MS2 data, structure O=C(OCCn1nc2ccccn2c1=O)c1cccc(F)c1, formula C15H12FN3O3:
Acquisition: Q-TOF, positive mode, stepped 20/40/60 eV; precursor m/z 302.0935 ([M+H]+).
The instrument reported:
123.025 999 C7H4FO+
95.030 554 C6H4F+
162.067 262
167.051 79 C9H8FO2+
302.094 68 C15H13FN3O3+
75.024 60
93.046 54
74.016 32
78.035 21
